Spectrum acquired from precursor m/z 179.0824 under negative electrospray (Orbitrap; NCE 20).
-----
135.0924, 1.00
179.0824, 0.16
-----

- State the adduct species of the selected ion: [M-H]-
- Which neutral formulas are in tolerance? C9H12N2O2 (-1.1 ppm), C4H13ClN6 (+3.6 ppm)
- So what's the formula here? C9H12N2O2
- What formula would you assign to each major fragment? 135.0924 C8H11N2-
- Candidate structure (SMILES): CC1CCc2[nH]nc(C(=O)O)c2C1
